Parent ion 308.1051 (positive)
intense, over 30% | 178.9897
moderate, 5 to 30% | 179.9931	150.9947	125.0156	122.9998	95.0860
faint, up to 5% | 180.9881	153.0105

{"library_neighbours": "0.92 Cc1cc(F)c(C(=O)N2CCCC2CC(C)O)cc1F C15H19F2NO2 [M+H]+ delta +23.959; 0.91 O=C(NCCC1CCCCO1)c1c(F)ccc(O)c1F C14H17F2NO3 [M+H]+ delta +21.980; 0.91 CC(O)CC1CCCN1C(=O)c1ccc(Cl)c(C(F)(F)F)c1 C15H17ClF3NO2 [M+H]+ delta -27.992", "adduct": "[M+H]+", "candidate_formulas": "C16H18ClNO3 (+1.0 ppm), C10H21F3NO2PS (-1.5 ppm), C14H15ClFN5 (-7.1 ppm); 48 CHNOPSFCl formulas within 10 ppm", "formula": "C16H18ClNO3", "fragments": "178.9897 C9H4ClO2+; 150.9947 C8H4ClO+; 125.0156 C7H6Cl+; 122.9998 C7H4Cl+; 95.0860 C7H11+", "groups": "amide, alcohol, benzene ring, furan, aryl chloride", "smiles": "O=C(NCCC1(CO)CCC1)c1ccc(Cl)c2occc12", "instrument": "Bruker timsTOF Pro 2", "collision_energy": "40 eV", "ccs": "248.6"}
